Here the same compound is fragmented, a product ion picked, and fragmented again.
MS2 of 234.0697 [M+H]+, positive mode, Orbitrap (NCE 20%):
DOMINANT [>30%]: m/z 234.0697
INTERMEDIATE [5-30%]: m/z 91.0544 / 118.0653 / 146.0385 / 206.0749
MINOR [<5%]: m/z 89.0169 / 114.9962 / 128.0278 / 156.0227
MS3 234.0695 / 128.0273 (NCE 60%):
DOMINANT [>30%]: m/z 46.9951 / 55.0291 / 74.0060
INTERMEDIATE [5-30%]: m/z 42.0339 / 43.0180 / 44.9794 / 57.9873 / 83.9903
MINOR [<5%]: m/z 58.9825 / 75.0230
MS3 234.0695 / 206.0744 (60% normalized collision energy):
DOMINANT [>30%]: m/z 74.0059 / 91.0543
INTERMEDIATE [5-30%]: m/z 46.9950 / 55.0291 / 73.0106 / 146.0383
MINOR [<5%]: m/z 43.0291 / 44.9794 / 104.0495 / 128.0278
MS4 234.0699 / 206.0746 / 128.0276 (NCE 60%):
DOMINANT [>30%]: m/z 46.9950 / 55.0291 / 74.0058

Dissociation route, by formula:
C11H12N3OS+, minus C7H6O gives C4H6N3S+
C11H12N3OS+, minus CO gives C10H12N3S+, minus C6H6 gives C4H6N3S+
{"formula": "C11H11N3OS", "smiles": "CSc1nc(=O)c(Cc2ccccc2)n[nH]1"}
